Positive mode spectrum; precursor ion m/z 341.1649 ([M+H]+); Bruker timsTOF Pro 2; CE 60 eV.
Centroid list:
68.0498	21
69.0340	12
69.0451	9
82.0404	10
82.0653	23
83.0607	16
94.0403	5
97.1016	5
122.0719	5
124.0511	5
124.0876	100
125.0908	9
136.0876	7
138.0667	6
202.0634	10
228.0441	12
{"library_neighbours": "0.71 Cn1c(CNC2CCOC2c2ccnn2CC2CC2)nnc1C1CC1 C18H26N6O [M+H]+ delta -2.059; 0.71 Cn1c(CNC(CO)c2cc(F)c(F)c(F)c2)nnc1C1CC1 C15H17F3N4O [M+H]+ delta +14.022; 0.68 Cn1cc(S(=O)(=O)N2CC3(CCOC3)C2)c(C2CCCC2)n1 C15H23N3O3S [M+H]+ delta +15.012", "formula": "C15H24N4O3S", "rdbe": "6", "smiles": "C1CCCC(C)C1NC(=O)CS(=O)(=O)c1nnc(C2CC2)n1C"}
